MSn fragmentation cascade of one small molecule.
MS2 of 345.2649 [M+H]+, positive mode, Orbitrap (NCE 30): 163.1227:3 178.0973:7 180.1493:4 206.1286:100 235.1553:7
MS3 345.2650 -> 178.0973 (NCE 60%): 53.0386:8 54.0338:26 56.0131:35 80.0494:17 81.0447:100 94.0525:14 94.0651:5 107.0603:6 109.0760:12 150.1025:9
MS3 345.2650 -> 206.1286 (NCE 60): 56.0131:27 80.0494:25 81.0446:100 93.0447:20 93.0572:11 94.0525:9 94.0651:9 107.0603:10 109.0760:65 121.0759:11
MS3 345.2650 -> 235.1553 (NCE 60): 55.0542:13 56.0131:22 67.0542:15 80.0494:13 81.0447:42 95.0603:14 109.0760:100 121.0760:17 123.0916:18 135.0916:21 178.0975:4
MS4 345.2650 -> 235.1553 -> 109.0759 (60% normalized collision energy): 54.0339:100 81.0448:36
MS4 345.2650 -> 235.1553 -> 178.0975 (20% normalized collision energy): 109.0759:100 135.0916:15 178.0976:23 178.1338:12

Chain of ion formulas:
C20H33N4O+ -(C11H21N)-> C9H12N3O+
C20H33N4O+ -(C9H17N)-> C11H16N3O+
C20H33N4O+ -(C8H14)-> C12H19N4O+ -(C6H10N2O)-> C6H9N2+
C20H33N4O+ -(C8H14)-> C12H19N4O+ -(C3H7N)-> C9H12N3O+
{"formula": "C20H32N4O", "smiles": "CCn1cc(C2CCN(C(=O)NCCC3=CCCCCC3)CC2)cn1"}
